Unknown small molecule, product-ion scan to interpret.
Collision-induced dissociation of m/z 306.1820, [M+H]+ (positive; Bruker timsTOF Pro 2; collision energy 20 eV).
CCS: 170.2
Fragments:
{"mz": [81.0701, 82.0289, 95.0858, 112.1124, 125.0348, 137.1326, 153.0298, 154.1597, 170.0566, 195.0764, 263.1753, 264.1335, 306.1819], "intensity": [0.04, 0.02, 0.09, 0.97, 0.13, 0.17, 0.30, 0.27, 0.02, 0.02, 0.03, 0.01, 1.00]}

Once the [M+H]+ adduct is accounted for, M = 306.1820 - 1.0073 = 305.1747 Da.
Formula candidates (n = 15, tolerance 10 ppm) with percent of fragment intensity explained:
C16H23N3O3 +2.6 ppm, 99%
C14H25F2N3S +3.3 ppm, 91%
C11H24ClN7O +5.4 ppm, 85%
C14H20FN7 -5.6 ppm, 75%
C10H24N7O2P +5.9 ppm, 85%
With C16H23N3O3, the peak at m/z 125.0348 becomes C5H5N2O2+; with C14H25F2N3S it stays unassigned.
Record: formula C16H23N3O3; mass accuracy +2.6 ppm; RDBE 7; chosen by fragment support.
Peak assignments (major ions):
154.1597 C10H20N+, loss of C6H4N2O3
153.0298 C6H5N2O3+, loss of C10H19N
137.1326 C10H17+, loss of C6H7N3O3
125.0348 C5H5N2O2+, loss of C11H19NO
112.1124 C7H14N+, loss of C9H10N2O3
95.0858 C7H11+, loss of C9H13N3O3
81.0701 C6H9+, loss of C10H15N3O3
With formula C16H23N3O3, the structure that explains the spectrum is C=CCC1N(C(=O)Cn2ccc(=O)[nH]c2=O)CCCC1(C)C.
Stereo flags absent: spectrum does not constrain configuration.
